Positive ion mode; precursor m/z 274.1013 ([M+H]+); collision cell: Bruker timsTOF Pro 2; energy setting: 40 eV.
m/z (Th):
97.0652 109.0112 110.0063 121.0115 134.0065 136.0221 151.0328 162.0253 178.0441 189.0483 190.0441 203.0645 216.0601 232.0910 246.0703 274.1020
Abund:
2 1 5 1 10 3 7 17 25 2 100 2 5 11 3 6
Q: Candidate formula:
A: C14H15N3OS
Q: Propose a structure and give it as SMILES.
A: OC12CC1CCN(c1cc(-c3cccs3)ncn1)C2
